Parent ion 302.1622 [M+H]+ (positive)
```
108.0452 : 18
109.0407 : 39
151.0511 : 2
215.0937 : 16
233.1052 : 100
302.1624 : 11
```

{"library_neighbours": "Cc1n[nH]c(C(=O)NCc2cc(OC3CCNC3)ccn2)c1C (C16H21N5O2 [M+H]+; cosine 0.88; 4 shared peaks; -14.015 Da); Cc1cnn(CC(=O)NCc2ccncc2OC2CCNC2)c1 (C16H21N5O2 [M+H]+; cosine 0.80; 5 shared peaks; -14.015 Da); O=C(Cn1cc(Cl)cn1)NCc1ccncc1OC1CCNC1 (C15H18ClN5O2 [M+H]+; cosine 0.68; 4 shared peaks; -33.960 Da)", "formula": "C15H19N5O2", "smiles": "Cn1nccc1C(=O)NCc1cc(OC2CCNC2)ccn1", "instrument": "Bruker timsTOF Pro 2", "collision_energy": "20/40/60 eV combined", "ccs": "178.3"}
